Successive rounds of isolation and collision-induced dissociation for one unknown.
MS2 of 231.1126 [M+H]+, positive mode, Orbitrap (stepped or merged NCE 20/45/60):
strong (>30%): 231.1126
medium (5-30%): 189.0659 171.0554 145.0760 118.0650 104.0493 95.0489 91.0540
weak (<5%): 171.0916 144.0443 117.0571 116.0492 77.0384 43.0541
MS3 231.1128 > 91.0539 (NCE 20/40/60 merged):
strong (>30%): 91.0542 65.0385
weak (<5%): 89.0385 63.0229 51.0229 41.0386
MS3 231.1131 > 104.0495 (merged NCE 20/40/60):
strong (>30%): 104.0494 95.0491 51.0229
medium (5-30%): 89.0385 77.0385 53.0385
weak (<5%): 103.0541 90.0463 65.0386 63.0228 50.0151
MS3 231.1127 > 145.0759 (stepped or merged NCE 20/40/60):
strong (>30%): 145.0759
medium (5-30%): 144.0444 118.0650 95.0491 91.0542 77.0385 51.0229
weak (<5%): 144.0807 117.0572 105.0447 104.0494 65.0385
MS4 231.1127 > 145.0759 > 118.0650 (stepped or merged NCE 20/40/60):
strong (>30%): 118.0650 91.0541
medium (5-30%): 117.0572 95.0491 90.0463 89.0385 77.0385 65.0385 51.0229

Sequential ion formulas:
C13H15N2O2+ -(C4H6O2)-> C9H9N2+ -(CHN)-> C8H8N+
What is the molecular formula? C13H14N2O2. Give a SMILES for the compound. CC(C)c1c(C(=O)O)cnn1-c1ccccc1.
